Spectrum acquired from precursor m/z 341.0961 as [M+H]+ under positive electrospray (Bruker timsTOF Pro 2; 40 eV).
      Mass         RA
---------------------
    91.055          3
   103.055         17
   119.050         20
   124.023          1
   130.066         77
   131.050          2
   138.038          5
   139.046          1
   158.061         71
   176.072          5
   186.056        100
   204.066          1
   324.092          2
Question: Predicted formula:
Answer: C18H16N2O3S
Question: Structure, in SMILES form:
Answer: n1coc(-c2ccc(C)cc2)c1C(=O)Nc1ccc(S(C)=O)cc1
Question: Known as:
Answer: N-(4-methanesulfinylphenyl)-5-(4-methylphenyl)-1,3-oxazole-4-carboxamide
